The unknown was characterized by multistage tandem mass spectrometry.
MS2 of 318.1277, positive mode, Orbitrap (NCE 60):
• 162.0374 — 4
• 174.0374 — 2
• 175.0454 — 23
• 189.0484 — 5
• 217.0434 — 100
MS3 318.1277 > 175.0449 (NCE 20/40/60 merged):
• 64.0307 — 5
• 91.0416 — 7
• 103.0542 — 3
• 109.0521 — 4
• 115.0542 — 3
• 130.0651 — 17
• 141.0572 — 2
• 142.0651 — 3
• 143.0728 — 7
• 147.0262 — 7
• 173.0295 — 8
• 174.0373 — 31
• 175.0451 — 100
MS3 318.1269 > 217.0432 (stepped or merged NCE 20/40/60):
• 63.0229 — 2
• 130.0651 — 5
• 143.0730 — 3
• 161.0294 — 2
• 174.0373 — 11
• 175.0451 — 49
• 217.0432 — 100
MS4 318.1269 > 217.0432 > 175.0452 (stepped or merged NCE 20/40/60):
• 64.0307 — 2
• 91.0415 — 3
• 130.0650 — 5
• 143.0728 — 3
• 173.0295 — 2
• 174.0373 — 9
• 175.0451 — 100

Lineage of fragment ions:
C16H20N3O2S+ -(C6H11N2O2)-> C10H9NS+
C16H20N3O2S+ -(C5H11NO)-> C11H9N2OS+ -(CNO)-> C10H9NS+
1. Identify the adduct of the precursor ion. [M+H]+
2. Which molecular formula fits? C16H19N3O2S
3. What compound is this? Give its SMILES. O=C(NCc1ccnc(-c2cccs2)c1)NC1CCOCC1
